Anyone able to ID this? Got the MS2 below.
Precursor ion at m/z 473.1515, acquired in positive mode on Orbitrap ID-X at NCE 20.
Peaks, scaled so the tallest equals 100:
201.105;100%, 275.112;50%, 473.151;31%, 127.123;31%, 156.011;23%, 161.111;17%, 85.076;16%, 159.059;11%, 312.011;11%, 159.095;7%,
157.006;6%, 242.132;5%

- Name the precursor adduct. [M+H]+
- what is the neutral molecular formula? C19H28N4O6S2
- Assigned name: Cefathiamidine
- Translate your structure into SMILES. CC(=O)OCC1=C(C(=O)O)N2C(=O)C(NC(=O)CSC(=NC(C)C)NC(C)C)C2SC1
